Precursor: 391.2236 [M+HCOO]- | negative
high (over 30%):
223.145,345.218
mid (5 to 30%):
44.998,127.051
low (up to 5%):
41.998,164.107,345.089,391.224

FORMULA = C20H30N2O3
FRAGMENTS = 345.218 C20H29N2O3-; 223.145 C12H19N2O2-; 127.051 C5H7N2O2-; 41.998 CNO-
DIAGNOSTIC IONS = 41.998 = cyanate
SMILES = O=C(NC1COCC1NC(=O)C1CCC=CCC1)C1CCC=CCC1
INSTRUMENT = Orbitrap ID-X, MSn scans merged into one pseudo-MS2
COLLISION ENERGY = stepped or merged NCE 15/20/40/60
